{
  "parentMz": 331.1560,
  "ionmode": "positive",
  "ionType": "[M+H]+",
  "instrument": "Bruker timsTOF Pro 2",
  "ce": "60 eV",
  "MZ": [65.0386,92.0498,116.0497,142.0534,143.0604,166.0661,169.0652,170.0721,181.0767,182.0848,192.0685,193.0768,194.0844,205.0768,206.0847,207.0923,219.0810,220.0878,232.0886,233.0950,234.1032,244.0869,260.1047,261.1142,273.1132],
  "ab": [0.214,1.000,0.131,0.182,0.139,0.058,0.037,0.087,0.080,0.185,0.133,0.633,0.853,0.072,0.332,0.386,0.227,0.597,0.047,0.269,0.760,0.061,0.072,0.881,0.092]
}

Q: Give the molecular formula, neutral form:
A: C20H18N4O
Q: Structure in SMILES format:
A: CCCn1c(-c2ccc(Oc3cnccn3)cc2)nc2ccccc21
Q: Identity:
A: 1-propyl-2-[4-(pyrazin-2-yloxy)phenyl]-1H-1,3-benzodiazole
